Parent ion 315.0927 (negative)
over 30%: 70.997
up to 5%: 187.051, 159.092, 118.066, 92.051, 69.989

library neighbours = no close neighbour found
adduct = [M-H]-
formula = C15H16N4O2S
smiles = Cc1nnsc1C(=O)NC1CCCN(c2ccccc2)C1=O
instrument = Bruker timsTOF Pro 2
collision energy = 40 eV
ccs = 175.8
